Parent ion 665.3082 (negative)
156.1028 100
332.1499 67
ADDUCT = [2M-H]-
FORMULA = C18H23NO5
PRECURSOR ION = C36H45N2O10-
SMILES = O=C(O)CCC1CCCCN1C(=O)Cc1ccc2c(c1)OCCO2
INSTRUMENT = Bruker timsTOF Pro 2
COLLISION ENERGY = 40 eV
CCS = 250.6
